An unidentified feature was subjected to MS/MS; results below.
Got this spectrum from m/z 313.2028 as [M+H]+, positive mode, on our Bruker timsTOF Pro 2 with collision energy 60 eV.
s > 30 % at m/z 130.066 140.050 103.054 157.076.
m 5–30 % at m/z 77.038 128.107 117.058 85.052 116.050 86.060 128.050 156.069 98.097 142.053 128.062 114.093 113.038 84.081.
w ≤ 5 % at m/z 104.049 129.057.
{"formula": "C18H24N4O", "smiles": "c1ccc(-c2n[nH]cc2CNCC2CN(C3CC3)CCO2)cc1"}
